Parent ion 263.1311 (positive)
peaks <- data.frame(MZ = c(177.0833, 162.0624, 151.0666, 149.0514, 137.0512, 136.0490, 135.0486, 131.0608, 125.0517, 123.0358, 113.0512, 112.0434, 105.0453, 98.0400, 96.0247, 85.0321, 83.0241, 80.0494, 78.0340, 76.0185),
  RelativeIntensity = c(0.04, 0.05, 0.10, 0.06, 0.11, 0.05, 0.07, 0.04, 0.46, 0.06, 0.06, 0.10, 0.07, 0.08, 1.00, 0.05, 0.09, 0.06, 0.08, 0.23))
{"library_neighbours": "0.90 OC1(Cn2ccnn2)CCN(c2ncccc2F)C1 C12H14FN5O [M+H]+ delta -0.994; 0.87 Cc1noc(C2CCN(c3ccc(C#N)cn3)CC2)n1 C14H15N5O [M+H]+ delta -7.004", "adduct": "[M+H]+", "formula": "C13H15FN4O", "fragments": "137.0512 C7H6FN2+; 125.0517 C6H6FN2+; 112.0434 C5H5FN2+; 96.0247 C5H3FN+; 76.0185 C5H2N+", "name": "3-fluoro-2-[4-(3-methyl-1,2,4-oxadiazol-5-yl)piperidin-1-yl]pyridine", "smiles": "Cc1noc(C2CCN(c3ncccc3F)CC2)n1", "instrument": "Bruker timsTOF Pro 2", "collision_energy": "60 eV", "ccs": "155.5"}
